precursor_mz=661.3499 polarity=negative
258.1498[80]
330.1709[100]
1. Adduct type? [2M-H]-
2. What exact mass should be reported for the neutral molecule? 331.1784
3. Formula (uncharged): C19H25NO4
4. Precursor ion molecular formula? C38H49N2O8-
5. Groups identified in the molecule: carboxylic acid, amide, benzene ring
6. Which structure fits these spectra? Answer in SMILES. Cc1ccccc1C1CC1C(=O)N(CCC(=O)O)C1CCOCC1
7. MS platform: Bruker timsTOF Pro 2
8. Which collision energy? 40 eV
9. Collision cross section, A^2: 260.4
